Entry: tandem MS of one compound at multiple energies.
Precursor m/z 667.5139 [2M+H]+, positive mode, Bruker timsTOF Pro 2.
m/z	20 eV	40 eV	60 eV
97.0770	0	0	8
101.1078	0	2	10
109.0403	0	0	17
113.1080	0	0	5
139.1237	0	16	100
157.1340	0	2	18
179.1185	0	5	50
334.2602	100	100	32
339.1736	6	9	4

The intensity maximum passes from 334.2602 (C18H32N5O+) at low energy to 139.1237 (C8H15N2+) at high energy.
Question: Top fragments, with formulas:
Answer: 334.2602 C18H32N5O+; 179.1185 C10H15N2O+; 139.1237 C8H15N2+; 109.0403 C5H5N2O+
Question: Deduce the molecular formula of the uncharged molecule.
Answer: C18H31N5O
Question: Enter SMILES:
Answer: CCC(CC)n1ncc(C(=O)N2CC(N3CCN(C)CC3)C2)c1C
